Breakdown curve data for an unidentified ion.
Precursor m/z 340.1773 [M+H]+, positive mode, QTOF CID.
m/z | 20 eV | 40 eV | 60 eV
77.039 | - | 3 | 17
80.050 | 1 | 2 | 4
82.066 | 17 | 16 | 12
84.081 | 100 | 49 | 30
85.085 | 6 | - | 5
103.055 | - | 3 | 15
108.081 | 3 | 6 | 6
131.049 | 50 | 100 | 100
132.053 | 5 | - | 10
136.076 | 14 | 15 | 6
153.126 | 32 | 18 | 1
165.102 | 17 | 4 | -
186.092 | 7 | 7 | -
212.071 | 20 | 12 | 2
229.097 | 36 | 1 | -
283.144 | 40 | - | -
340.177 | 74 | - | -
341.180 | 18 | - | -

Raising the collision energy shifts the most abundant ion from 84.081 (C5H10N+) to 131.049 (C9H7O+).
FORMULA: C18H21N5O2
SMILES: Cc1c(C(=O)NCc2cc3ccccc3o2)nnn1C1CCNCC1
